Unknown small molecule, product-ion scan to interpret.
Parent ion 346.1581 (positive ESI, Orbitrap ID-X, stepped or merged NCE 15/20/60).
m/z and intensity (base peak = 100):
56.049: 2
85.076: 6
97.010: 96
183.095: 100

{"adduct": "[M+H]+", "precursor_ion": "C18H24N3O2S+", "fragments": "183.095 C9H15N2S+, 97.010 C5H5S+, 85.076 C4H9N2+", "formula": "C18H23N3O2S", "smiles": "CCOc1ccc(NC(=O)N2CCN(Cc3ccsc3)CC2)cc1"}
